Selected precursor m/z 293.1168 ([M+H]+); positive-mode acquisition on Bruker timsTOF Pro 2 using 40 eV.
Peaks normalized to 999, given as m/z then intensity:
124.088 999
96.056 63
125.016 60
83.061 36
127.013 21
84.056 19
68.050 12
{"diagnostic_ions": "125.016 = chlorobenzyl", "formula": "C14H17ClN4O", "smiles": "Cc1nc(C(C)(C)NC(=O)Cc2ccc(Cl)cc2)n[nH]1", "name": "2-(4-chlorophenyl)-N-[2-(5-methyl-1H-1,2,4-triazol-3-yl)propan-2-yl]acetamide"}
